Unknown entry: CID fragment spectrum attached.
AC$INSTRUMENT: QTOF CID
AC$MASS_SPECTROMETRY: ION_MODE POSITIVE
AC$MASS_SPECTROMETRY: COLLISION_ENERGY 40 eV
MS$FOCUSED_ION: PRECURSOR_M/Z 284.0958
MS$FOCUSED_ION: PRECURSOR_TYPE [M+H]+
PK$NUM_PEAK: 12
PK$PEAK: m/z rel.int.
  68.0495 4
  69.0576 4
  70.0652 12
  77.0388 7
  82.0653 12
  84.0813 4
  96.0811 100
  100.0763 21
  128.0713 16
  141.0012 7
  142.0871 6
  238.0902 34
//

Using [M+H]+, the arithmetic 284.0958 - 1.0073 gives 283.0885 Da for M.
For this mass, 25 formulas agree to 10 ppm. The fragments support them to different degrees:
C13H17NO4S +2.5 ppm, 100%
C8H18ClN5O2S +5.5 ppm, 94%
C7H18N5O3PS +6.1 ppm, 100%
C10H15F2NO6 +6.3 ppm, 94%
Tie-break: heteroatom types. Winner C13H17NO4S (+2.5 ppm, RDBE 6); runner-up C7H18N5O3PS needs more element kinds.
The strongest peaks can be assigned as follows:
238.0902 C12H16NO2S+, loss of formic acid (or H2O + CO) (CH2O2)
142.0871 C7H12NO2+, loss of C6H6O2S
141.0012 C6H5O2S+, loss of C7H13NO2
128.0713 C6H10NO2+, loss of C7H8O2S
100.0763 C5H10NO+, loss of C8H8O3S
96.0811 C6H10N+, loss of C7H8O4S
82.0653 C5H8N+, loss of C8H10O4S
77.0388 C6H5+, loss of C7H13NO4S; phenyl
70.0652 C4H8N+, loss of C9H10O4S; pyrrolinium (proline/pyrrolidine immonium)
Fragment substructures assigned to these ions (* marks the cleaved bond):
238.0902 *C1CCCN1CCS(=O)(=O)c1ccccc1
142.0871 *CCN1CCCC1C(=O)O
141.0012 *S(=O)(=O)c1ccccc1
128.0713 *CN1CCCC1C(=O)O
Top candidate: (2S)-1-[2-(benzenesulfonyl)ethyl]pyrrolidine-2-carboxylic acid, C13H17NO4S, SMILES c1ccc(S(=O)(=O)CCN2CCCC2C(=O)O)cc1
